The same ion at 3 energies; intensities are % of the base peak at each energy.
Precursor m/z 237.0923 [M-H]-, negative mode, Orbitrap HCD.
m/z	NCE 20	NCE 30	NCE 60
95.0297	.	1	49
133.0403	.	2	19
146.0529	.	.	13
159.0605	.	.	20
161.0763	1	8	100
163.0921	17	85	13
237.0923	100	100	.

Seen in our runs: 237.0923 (C13H14FO3-) tops the low-energy scan, 161.0763 (C11H10F-) tops the high-energy scan.
Question: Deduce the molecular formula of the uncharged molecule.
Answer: C13H15FO3
Question: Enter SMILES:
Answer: O=C(O)C1(Cc2ccc(F)cc2)CCOCC1
